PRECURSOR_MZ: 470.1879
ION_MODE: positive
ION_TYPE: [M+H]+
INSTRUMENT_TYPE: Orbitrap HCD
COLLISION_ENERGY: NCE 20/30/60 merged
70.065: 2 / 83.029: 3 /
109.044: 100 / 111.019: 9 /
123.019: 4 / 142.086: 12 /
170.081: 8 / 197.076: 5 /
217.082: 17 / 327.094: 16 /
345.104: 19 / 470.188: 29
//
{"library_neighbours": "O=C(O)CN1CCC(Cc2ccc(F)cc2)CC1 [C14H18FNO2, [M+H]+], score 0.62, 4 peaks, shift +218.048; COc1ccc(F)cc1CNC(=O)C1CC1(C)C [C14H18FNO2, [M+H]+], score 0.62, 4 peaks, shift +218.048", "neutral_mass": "469.1813", "formula": "C25H25F2N3O4", "precursor_ion": "C25H26F2N3O4+", "fragments": "327.094 C18H13F2N2O2+, 170.081 C8H12NO3+, 142.086 C7H12NO2+, 109.044 C7H6F+", "smiles": "c1(C(=O)N2CCC(C(=O)OC)CC2)cn(Cc2cccc(F)c2)nc1OCc1cccc(F)c1"}
